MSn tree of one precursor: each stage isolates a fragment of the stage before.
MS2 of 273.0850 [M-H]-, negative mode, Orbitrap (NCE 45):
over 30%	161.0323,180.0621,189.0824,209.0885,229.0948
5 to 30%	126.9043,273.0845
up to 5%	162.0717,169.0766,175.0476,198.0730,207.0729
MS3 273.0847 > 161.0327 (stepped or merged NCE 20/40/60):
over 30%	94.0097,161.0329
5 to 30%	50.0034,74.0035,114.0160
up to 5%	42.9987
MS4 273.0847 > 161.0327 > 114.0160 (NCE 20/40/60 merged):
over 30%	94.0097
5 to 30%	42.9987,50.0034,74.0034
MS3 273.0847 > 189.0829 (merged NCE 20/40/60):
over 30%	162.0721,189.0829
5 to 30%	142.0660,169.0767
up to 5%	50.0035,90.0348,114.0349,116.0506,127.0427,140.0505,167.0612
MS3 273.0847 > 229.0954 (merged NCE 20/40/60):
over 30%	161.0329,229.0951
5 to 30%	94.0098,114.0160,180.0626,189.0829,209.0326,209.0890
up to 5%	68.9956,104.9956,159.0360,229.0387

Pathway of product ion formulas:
C12H12F3N2O2- -(C6H8O2)-> C6H4F3N2- -(CH2FN)-> C5H2F2N-
C12H12F3N2O2- -(CH2F2O2)-> C11H10FN2-
C12H12F3N2O2- -(CO2)-> C11H12F3N2-
Q: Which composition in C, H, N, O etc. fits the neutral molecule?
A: C12H13F3N2O2
Q: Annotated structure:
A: O=C(O)C1CCN(c2ccc(C(F)(F)F)cn2)CC1
